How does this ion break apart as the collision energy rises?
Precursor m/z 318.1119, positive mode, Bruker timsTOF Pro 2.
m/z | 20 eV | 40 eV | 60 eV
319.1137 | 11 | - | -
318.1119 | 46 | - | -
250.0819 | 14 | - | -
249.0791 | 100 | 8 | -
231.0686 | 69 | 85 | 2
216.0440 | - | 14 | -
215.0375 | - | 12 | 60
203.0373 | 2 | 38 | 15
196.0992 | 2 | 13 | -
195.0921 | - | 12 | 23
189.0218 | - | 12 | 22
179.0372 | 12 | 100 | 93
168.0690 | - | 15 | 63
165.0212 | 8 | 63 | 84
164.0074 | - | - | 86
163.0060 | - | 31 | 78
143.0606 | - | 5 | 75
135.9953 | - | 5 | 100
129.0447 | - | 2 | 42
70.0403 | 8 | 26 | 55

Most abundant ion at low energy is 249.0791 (C13H14ClN2O+); at high energy it is 135.9953 (C7H3ClN+).
- What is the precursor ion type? [M+H]+
- What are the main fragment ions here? 249.0791 C13H14ClN2O+, 231.0686 C13H12ClN2+, 215.0375 C12H8ClN2+, 203.0373 C11H8ClN2+, 196.0992 C13H12N2+, 195.0921 C13H11N2+, 189.0218 C10H6ClN2+, 179.0372 C9H8ClN2+
- Elemental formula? C15H16ClN5O
- Propose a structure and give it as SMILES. N#Cc1ccc(N2CCCC(O)(Cn3ccnn3)C2)cc1Cl
